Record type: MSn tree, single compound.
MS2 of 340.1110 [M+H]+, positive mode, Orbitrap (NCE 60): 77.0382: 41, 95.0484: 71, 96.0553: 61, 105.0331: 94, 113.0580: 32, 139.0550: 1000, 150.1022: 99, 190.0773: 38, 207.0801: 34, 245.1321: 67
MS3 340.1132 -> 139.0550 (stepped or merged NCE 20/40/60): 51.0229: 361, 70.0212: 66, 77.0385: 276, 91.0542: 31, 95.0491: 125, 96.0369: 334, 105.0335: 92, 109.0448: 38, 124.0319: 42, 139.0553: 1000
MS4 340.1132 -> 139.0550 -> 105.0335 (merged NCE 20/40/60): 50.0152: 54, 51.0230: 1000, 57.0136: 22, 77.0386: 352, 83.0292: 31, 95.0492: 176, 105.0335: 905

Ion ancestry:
C15H19FN3O3S+ -(C7H11N3O2S)-> C8H8FO+ -(CH3F)-> C7H5O+
Question: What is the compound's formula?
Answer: C15H18FN3O3S
Question: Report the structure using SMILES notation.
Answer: COc1ccc(CS(=O)(=O)c2nnc3n2CCCCC3)cc1F
